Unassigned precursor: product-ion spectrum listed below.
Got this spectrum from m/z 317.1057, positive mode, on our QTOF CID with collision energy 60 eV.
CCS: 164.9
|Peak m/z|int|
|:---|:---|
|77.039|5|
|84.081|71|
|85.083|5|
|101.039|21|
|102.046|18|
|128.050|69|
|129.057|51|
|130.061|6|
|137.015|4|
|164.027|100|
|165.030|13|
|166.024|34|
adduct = [M+H-NH3]+
neutral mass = 333.1244
precursor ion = C17H18ClN2O2+
formula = C17H20ClN3O2
rdbe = 9
smiles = NC(=O)C1CCCCN1C(=O)CCn1ccc2cc(Cl)ccc21
